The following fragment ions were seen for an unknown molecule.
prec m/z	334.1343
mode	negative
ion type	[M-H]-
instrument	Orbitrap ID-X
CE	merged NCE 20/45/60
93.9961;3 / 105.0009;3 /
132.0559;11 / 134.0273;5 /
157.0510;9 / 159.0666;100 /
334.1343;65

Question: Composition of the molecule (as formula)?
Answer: C15H21N5O2S
Question: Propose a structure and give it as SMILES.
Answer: Cc1cc2ncnc(N3CC(CN(C)S(=O)(=O)C4CC4)C3)c2[nH]1
